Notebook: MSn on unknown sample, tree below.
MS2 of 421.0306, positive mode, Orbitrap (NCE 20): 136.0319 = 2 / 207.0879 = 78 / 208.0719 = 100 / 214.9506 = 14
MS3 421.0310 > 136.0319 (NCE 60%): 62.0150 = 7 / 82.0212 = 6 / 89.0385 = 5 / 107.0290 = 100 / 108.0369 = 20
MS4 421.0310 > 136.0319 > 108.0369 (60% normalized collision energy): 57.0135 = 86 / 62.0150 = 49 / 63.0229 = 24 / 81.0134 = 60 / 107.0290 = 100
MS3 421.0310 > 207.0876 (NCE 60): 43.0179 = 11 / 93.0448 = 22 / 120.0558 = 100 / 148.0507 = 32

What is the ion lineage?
C17H15BrFN4O3+ -(C9H10BrN4O2)-> C8H5FO+ -(CO)-> C7H5F+
C17H15BrFN4O3+ -(C8H4BrFO)-> C9H11N4O2+
1. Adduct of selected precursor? [M+H]+
2. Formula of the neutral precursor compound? C17H14BrFN4O3
3. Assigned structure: Cc1oc(-c2cnn(C)c2)nc1C(=O)NC1COc2cc(F)c(Br)cc21
